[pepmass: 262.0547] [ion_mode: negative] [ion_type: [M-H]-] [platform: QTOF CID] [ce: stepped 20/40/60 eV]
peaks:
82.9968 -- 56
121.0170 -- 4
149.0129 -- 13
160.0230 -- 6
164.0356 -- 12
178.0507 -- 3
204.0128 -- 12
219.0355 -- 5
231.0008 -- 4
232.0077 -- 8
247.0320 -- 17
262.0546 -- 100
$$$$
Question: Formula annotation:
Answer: C13H13NO3S
Question: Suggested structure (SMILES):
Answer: COc1cc(NC(=O)c2ccsc2)cc(OC)c1
